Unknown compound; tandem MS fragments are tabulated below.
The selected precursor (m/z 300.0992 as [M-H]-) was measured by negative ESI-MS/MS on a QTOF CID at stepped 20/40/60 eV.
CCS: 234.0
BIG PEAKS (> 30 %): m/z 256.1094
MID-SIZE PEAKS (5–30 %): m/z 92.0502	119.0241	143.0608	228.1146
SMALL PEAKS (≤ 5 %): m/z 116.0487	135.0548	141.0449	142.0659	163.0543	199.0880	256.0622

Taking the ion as [M-H]-, the neutral mass is 300.0992 + 1.0073 = 301.1065 Da.
Tolerance 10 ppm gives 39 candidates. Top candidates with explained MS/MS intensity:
C15H15N3O4 +0.7 ppm, 100%
C12H16FN3O5 -3.1 ppm, 96%
C9H16N7O3P +4.2 ppm, 100%
C13H20NO5P -4.8 ppm, 92%
Candidate C15H15N3O4 preferred (+0.7 ppm, RDBE 10); candidates such as C9H16N7O3P achieve the same coverage only with more heteroatom kinds.
Fragment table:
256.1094 C14H14N3O2-, loss of carbon dioxide (CO2)
228.1146 C13H14N3O-, loss of C2O3
143.0608 C9H7N2-, loss of C6H7NO4
141.0449 C9H5N2-, loss of C6H9NO4
Fragments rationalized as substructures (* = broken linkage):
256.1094 *c1cc(C(=O)N2CCOCC2)n(-c2ccccc2)n1
143.0608 *c1cc(*)n(-c2ccccc2)n1
141.0449 *c1cc(*)n(-c2ccccc2)n1
Correct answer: O=C(O)c1cc(C(=O)N2CCOCC2)n(-c2ccccc2)n1 with formula C15H15N3O4
